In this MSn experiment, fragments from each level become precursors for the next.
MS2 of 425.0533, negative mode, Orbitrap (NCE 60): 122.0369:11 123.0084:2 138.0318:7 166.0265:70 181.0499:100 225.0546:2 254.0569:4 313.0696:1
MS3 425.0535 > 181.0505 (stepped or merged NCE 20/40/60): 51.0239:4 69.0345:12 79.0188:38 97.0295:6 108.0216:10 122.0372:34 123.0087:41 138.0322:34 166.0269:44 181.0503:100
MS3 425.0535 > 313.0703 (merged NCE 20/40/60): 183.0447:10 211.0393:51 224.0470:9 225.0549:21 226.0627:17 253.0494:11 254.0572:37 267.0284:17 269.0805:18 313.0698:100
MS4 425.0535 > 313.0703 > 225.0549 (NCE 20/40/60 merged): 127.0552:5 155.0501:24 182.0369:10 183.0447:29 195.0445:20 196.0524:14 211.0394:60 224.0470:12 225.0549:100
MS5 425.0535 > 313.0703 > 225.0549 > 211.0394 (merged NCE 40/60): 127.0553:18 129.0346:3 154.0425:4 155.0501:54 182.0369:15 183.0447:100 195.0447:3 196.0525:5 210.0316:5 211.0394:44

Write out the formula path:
C18H17O10S- -(C9H8O6S)-> C9H9O4-
C18H17O10S- -(CH4O4S)-> C17H13O6-
{"adduct": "[M-H]-", "formula": "C18H18O10S", "class": "Benzene and substituted derivatives / Benzophenones", "smiles": "COC(=O)c1cc(OS(=O)(=O)O)cc(OC)c1C(=O)c1c(O)cc(C)cc1OC"}
